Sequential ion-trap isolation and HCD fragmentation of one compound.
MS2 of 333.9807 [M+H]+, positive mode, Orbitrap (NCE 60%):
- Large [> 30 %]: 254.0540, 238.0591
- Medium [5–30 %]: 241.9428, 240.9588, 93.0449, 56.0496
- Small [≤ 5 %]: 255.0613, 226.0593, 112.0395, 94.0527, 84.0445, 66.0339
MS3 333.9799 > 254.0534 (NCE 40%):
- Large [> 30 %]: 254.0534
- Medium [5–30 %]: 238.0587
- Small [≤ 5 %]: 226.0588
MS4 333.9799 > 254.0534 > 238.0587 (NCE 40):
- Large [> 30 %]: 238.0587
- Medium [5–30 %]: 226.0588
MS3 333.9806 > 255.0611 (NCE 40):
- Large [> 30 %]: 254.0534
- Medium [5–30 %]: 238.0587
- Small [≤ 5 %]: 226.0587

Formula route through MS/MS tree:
C11H8BrF3N3O+ -(BrH)-> C11H7F3N3O+ -(O)-> C11H7F3N3+
C11H8BrF3N3O+ -(Br)-> C11H8F3N3O+
1. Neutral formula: C11H7BrF3N3O
2. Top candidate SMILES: Oc1cccnc1Nc1ncc(C(F)(F)F)cc1Br
